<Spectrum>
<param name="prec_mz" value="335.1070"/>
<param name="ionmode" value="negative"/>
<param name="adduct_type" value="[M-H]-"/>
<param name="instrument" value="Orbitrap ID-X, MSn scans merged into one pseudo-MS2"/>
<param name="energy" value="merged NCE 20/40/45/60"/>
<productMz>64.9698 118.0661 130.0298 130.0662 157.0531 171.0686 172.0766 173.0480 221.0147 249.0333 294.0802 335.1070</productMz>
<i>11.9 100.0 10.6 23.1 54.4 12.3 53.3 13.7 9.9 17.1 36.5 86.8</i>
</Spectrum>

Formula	C16H20N2O4S
Precursor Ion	C16H19N2O4S-
Smiles	Cc1noc(C)c1-c1ccc(S(=O)(=O)NCC2CCCO2)cc1
Name	4-(3,5-DIMETHYL-1,2-OXAZOL-4-YL)-N-[(OXOLAN-2-YL)METHYL]BENZENE-1-SULFONAMIDE
